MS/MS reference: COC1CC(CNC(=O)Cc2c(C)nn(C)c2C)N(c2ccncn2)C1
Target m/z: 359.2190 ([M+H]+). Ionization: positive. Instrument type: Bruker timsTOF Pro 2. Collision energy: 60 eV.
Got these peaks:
(82.066,5) <C5H8N+>
(108.056,3) <C5H6N3+>
(120.056,23) <C6H6N3+>
(123.093,100) <C7H11N2+>
(132.056,2) <C7H6N3+>
(137.058,3)
(151.087,3) <C8H11N2O+>
(152.083,2) <C7H10N3O+>
(160.087,13) <C9H10N3+>
(192.114,8) <C10H14N3O+>
